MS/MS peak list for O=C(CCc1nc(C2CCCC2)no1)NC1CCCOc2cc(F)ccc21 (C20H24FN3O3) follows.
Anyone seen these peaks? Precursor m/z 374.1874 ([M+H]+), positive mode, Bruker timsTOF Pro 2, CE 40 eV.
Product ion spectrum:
Abundant (above 30% of base peak) | 165.072
Less abundant (5-30%) | 109.045; 137.077; 125.041
Low abundance (below 5%) | 117.071
CCS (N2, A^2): 196.2
